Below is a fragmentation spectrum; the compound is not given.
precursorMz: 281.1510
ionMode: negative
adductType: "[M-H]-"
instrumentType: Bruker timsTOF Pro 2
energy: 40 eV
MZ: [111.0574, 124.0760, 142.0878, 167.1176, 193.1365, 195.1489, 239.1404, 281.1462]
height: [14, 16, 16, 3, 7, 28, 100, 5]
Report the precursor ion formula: C14H21N2O4-. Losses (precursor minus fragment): C2H2O (ketene) to 239.1404. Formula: C14H22N2O4. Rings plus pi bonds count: 5. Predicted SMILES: CC(=O)N1CCCC1C(=O)NC1CCC(C(=O)O)CC1.
